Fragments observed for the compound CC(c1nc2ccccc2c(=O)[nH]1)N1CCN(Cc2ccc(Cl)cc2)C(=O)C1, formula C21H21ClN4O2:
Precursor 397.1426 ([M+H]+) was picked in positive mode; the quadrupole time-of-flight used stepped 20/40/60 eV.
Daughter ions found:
m/z	intensidade	atribuição
251.096	100	C13H16ClN2O+
125.016	37	C7H6Cl+
223.101	12	C12H16ClN2+
397.143	10	C21H22ClN4O2+
147.056	5	C8H7N2O+
85.077	3	C4H9N2+
CCS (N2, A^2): 193.8
